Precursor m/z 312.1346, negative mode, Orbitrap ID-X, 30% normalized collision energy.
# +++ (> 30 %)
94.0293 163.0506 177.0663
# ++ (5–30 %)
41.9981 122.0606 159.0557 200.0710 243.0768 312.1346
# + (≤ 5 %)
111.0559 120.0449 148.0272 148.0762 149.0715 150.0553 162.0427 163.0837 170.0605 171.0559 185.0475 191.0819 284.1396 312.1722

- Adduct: [M-H]-
- Candidate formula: C17H19N3O3
- Which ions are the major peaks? 200.0710 C12H10NO2-, 177.0663 C9H9N2O2-, 163.0506 C8H7N2O2-, 94.0293 C5H4NO-, 41.9981 CNO-
- What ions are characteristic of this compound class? 41.9981 = cyanate
- Double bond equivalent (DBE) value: 10
- Structure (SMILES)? COc1cccc(N2CCN(C(=O)c3cccc(=O)[nH]3)CC2)c1
- Name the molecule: 6-[4-(3-methoxyphenyl)piperazine-1-carbonyl]-1,2-dihydropyridin-2-one
